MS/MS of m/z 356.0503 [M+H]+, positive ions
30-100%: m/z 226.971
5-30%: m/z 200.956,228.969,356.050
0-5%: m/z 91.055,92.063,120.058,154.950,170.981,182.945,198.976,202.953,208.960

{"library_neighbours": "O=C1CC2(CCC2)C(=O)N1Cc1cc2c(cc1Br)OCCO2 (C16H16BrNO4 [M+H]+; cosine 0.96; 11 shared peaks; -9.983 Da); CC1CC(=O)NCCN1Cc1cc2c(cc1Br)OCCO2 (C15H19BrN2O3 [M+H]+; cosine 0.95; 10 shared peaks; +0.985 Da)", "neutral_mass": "355.0419", "formula": "C15H18BrNO4", "smiles": "O=C(O)C1CCCN(Cc2cc3c(cc2Br)OCCO3)C1", "name": "1-[(7-bromo-2,3-dihydro-1,4-benzodioxin-6-yl)methyl]piperidine-3-carboxylic acid", "instrument": "Bruker timsTOF Pro 2", "collision_energy": "20/40/60 eV combined", "ccs": "170.1"}
